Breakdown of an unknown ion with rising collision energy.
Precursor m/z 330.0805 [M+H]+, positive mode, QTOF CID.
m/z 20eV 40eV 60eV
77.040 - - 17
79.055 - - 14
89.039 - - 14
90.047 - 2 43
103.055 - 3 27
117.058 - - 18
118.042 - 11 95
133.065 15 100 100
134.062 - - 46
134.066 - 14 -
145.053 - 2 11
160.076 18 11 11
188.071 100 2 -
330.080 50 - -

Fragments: 188.071 C11H10NO2+; 160.076 C10H10NO+; 145.053 C9H7NO+; 117.058 C8H7N+; 90.047 C7H6+; 89.039 C7H5+; 79.055 C6H7+; 77.040 C6H5+
Formula: C17H15NO4S
Smiles: COc1ccc(-c2nc(CS(=O)(=O)c3ccccc3)co2)cc1
